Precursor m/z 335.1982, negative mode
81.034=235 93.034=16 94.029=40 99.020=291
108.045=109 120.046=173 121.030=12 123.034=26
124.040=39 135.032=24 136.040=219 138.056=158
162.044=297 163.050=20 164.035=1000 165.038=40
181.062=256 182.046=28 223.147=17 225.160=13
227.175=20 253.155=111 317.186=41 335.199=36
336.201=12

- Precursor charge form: [M-H]-
- Deduce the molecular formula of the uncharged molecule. C18H28N2O4
- Note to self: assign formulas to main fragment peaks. 181.062 C8H9N2O3-; 164.035 C8H6NO3-; 162.044 C8H6N2O2-; 99.020 C3H3N2O2-; 81.034 C5H5O-
- Unsaturation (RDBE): 6
- Structure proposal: c1(C(=O)NCC(=O)NC2(CO)CC(C)CC(C)(C)C2)ccoc1C
- MS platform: Bruker timsTOF Pro 2
- Collision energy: 40 eV
- CCS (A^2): 181.3
